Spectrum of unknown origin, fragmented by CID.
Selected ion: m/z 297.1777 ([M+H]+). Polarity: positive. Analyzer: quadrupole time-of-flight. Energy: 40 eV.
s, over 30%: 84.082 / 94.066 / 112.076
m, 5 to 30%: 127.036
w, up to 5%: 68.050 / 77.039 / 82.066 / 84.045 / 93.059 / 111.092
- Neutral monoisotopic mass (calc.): 296.1700
- Any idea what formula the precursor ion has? C16H23F2N2O+
- What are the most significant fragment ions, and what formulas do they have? 127.036 C7H5F2+; 112.076 C6H10NO+; 94.066 C6H8N+; 84.082 C5H10N+; 68.050 C4H6N+
- Fragment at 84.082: C5H10N+
- What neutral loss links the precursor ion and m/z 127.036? C9H18N2O
- Can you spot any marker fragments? 84.082 = tetrahydropyridinium (piperidine type)
- Which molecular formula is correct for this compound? C16H22F2N2O
- Unsaturation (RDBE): 6
- Groups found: amide, secondary amine, benzene ring, piperidine, aryl fluoride
- Identity: N-[4-(3,4-difluorophenyl)butan-2-yl]piperidine-4-carboxamide
- Best-matching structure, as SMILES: CC(CCc1ccc(F)c(F)c1)NC(=O)C1CCNCC1
